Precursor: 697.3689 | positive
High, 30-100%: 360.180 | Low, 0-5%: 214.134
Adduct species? [2M+Na]+
Based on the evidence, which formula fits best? C19H23N5O
Candidate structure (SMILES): c1ccn2cc(CN3CCCCC3c3nnc(C4CCC4)o3)nc2c1
What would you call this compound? 2-(5-cyclobutyl-1,3,4-oxadiazol-2-yl)-1-({imidazo[1,2-a]pyridin-2-yl}methyl)piperidine
Instrument: Bruker timsTOF Pro 2
Collision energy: 40 eV
Collision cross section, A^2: 258.1
